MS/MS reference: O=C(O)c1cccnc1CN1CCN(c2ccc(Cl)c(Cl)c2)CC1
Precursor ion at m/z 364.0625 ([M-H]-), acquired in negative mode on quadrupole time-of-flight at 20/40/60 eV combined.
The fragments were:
364.0616 [100] (C17H16Cl2N3O2-)
320.0721 [93] (C16H16Cl2N3-)
251.0147 [51]
185.9877 [31] (C8H6Cl2N-)
159.9726 [39] (C6H4Cl2N-)
147.0933 [2] (C9H11N2-)
133.0771 [13] (C8H9N2-)
